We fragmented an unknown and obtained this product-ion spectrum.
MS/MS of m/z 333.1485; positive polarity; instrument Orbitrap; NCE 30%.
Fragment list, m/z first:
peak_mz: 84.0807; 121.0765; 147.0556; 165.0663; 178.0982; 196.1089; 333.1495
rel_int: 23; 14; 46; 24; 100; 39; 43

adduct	[M+H]+
formula	C17H21ClN4O
smiles	CN1CCCC1c1cc(C(=O)NCCc2ccc(Cl)cc2)n[nH]1
